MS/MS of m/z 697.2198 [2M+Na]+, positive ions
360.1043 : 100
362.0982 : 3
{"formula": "C17H20FNO3S", "instrument": "Bruker timsTOF Pro 2", "collision_energy": "stepped 20/40/60 eV", "ccs": "250.5"}
